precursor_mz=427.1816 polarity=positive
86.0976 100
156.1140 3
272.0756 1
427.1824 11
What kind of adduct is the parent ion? [M+H]+. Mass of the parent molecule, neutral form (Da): 426.1737. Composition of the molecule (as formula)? C19H27FN4O4S. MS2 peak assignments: 86.0976 C5H12N+. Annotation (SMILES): S(=O)(=O)(NC1(c2noc(CN(CC)CC)n2)CCCC1)c1ccc(OC)c(F)c1. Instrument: Bruker timsTOF Pro 2. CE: 20 eV. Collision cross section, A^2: 198.6.
